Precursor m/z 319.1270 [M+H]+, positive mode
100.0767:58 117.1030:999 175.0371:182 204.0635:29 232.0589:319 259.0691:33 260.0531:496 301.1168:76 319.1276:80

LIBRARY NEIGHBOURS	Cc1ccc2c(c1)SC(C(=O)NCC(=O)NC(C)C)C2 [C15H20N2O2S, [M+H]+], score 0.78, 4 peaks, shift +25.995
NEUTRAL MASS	318.1191
FORMULA	C14H17F3N2O3
PRECURSOR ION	C14H18F3N2O3+
SMILES	CC(C)NC(=O)CNC(=O)Cc1ccc(OC(F)(F)F)cc1
INSTRUMENT	Bruker timsTOF Pro 2
COLLISION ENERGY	20 eV
CCS	175.3
